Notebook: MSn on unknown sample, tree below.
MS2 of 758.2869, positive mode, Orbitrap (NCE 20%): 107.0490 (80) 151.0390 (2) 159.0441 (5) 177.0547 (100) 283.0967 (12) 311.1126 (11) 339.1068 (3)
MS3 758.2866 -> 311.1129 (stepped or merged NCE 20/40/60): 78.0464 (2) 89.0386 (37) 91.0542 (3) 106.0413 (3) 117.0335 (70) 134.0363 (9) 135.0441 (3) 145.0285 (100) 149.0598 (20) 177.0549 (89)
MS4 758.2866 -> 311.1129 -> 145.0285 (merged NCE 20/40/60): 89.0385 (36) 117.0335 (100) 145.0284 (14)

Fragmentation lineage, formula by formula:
C34H48NO18+ -(C19H29NO11)-> C15H19O7+ -(C6H14O5)-> C9H5O2+
1. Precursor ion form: [M+NH4]+
2. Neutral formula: C34H44O18
3. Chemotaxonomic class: Organooxygen compounds / Carbohydrates and carbohydrate conjugates
4. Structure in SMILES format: COc1cc(C=CC(=O)OC(C)(C)C(OC2OC(CO)C(O)C(O)C2O)C(=O)OCc2ccc(OC3OC(CO)C(O)C(O)C3O)cc2)ccc1O
